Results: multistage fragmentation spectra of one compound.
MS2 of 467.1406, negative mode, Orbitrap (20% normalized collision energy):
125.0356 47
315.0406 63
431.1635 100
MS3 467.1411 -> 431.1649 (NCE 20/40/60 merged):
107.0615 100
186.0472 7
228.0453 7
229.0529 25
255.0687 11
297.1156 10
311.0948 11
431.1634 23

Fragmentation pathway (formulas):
C23H21ClFN6O2- -(ClH)-> C23H20FN6O2-
Ion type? [M+Cl]-
Determine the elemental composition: C23H21FN6O2
Annotation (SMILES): Cc1cccc(NC(=O)C2CCCN(c3ncnc4onc(-c5ccc(F)cc5)c34)C2)n1
